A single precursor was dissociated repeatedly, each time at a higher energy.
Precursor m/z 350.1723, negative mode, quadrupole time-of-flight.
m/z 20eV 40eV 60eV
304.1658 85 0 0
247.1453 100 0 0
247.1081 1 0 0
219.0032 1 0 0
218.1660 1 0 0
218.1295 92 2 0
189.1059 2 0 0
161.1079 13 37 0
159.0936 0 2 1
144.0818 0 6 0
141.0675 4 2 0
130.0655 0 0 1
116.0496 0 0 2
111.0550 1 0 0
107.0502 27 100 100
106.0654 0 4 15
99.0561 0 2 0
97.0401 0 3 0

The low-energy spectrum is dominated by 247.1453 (C14H19N2O2-), the high-energy spectrum by 107.0502 (C7H7O-).
Question: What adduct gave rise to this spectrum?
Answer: [M+HCOO]-
Question: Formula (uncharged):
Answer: C16H23N3O3
Question: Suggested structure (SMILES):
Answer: CCC(Oc1ccccc1C)C(=O)N1CC(NC(=O)NC)C1
Question: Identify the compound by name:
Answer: 3-methyl-1-{1-[2-(2-methylphenoxy)butanoyl]azetidin-3-yl}urea
